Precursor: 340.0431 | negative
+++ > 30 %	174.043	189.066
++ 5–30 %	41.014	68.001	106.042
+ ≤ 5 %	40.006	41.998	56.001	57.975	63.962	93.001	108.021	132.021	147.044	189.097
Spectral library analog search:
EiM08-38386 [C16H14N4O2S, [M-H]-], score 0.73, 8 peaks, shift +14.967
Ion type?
[M-H]-
Uncharged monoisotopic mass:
341.0504
Assigned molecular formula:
C13H15N3O4S2
Ion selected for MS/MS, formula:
C13H14N3O4S2-
m/z 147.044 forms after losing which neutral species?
C4H7N3O2S2
Structural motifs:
amide, sulfone, methoxy, benzene ring
Molecular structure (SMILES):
CCS(=O)(=O)c1nnc(NC(=O)Cc2ccc(OC)cc2)s1
MS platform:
Orbitrap ID-X
Which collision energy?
NCE 60%
